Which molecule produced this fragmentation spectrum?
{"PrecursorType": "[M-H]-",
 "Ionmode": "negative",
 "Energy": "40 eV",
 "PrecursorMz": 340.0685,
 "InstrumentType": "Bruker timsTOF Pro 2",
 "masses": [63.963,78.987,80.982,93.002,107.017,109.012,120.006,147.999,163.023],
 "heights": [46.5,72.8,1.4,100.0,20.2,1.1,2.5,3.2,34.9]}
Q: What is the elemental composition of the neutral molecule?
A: C15H19NO4S2
Q: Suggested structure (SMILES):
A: CCS(=O)(=O)CC(C)NC(=O)c1ccc(-c2ccc(C)o2)s1
